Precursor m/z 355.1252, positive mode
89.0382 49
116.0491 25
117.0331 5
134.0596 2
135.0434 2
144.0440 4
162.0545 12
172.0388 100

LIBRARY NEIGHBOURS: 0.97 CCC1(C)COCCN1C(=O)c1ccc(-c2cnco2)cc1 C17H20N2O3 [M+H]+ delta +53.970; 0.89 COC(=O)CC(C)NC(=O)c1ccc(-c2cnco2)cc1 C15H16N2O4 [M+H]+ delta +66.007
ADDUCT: [M+H]+
NEUTRAL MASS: 354.1191
FORMULA: C17H17F3N2O3
SMILES: O=C(c1ccc(-c2cnco2)cc1)N1CCCC(O)(C(F)(F)F)CC1
INSTRUMENT: Orbitrap ID-X
COLLISION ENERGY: NCE 60
